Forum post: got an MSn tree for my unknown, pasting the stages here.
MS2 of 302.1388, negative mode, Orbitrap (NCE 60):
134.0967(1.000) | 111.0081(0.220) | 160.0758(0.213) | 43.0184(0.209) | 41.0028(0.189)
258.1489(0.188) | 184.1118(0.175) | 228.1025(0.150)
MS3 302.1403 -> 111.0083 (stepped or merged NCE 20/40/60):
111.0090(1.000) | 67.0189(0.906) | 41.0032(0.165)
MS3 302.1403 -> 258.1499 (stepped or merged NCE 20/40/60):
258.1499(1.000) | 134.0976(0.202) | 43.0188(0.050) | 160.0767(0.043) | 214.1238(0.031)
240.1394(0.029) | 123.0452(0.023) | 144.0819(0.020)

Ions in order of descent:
C17H20NO4- -(C12H17NO)-> C5H3O3-
C17H20NO4- -(CO2)-> C16H20NO2-
1. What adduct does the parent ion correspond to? [M-H]-
2. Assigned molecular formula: C17H21NO4
3. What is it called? 3-[(2-ethyl-6-methylanilino)carbonyl]-7-oxabicyclo[2.2.1]heptane-2-carboxylic acid
4. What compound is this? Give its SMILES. CCc1cccc(C)c1NC(=O)C1C2CCC(O2)C1C(=O)O
